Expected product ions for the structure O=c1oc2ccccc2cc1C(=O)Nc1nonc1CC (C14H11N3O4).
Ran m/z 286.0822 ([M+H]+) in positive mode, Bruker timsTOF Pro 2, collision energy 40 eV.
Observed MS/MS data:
89.0391	87
101.0391	178	C8H5+
129.0403	43
145.0294	115	C9H5O2+
173.0243	999	C10H5O3+
191.0350	26
CCS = 157.7
